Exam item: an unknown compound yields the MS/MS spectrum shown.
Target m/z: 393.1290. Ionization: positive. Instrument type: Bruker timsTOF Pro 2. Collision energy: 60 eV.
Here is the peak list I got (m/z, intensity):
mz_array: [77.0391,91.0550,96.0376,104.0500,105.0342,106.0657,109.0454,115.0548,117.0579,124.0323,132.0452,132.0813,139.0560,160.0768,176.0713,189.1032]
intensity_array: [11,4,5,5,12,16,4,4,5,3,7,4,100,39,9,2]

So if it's [M+H]+, the molecule itself is 393.1290 - 1.0073 = 392.1217 Da.
Neutral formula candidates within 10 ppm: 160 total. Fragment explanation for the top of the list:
C16H22F2N2O5S -0.1 ppm, 100%
C19H19ClF2N4O +0.5 ppm, 100%
C14H16F4N6O3 -0.7 ppm, 100%
C17H15F3N6O2 +2.2 ppm, 100%
C19H21FN2O4S +2.8 ppm, 100%
Same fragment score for C19H21FN2O4S and C14H16F4N6O3; reported formula C19H21FN2O4S (error +2.8 ppm, RDBE 10).
Fragments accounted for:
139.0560 C8H8FO+, loss of C11H14N2O3S
132.0813 C9H10N+, loss of C10H12FNO4S
124.0323 C7H5FO+, loss of C12H17N2O3S
109.0454 C7H6F+, loss of C12H16N2O4S; fluorobenzyl
104.0500 C7H6N+, loss of C12H16FNO4S
96.0376 C6H5F+, loss of C13H17N2O4S
77.0391 C6H5+, loss of C13H17FN2O4S; phenyl
Cleaved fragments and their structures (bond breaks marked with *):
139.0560 *Cc1ccc(OC)c(F)c1
124.0323 *c1ccc(OC)c(F)c1
109.0454 *Cc1ccc(*)c(F)c1
96.0376 *c1ccc(*)c(F)c1
The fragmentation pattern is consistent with Fc1cc(CN(C)S(=O)(=O)c2ccc(N3CCCC3=O)cc2)ccc1OC, formula C19H21FN2O4S.
